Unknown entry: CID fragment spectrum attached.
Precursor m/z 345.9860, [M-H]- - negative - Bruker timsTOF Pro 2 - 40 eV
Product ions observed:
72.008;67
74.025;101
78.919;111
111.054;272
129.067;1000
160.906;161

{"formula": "C11H14BrN3O3S", "groups": "amide; urea; morpholine; thiophene; aryl bromide", "name": "N4-[(4-bromothiophen-2-yl)methyl]morpholine-2,4-dicarboxamide", "smiles": "NC(=O)C1CN(C(=O)NCc2cc(Br)cs2)CCO1"}
